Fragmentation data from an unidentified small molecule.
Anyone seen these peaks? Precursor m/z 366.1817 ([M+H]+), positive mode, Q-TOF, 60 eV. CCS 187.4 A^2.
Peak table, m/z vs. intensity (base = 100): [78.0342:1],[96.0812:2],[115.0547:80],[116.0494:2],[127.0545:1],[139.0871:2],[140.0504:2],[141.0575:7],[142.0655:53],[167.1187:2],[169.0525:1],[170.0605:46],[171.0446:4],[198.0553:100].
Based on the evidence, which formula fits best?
C21H23N3O3
Predicted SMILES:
CN1CCC2(CCN(C(=O)c3ncccc3Oc3ccccc3)CC2)C1=O
